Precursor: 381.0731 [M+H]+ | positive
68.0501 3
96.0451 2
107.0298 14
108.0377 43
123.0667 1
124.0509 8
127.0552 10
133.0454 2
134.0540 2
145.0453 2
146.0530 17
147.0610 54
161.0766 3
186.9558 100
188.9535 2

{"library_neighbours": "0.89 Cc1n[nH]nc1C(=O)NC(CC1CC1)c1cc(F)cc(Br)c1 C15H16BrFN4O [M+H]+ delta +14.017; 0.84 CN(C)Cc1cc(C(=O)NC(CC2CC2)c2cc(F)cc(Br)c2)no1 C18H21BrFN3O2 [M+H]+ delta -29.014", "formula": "C16H18BrFN4O", "fragments": "186.9558 C7H5BrF+; 124.0509 C5H6N3O+", "smiles": "N(C(=O)c1nnn(C)c1C)C(CC1CC1)c1cc(F)cc(Br)c1", "instrument": "Bruker timsTOF Pro 2", "collision_energy": "60 eV", "ccs": "184.4"}
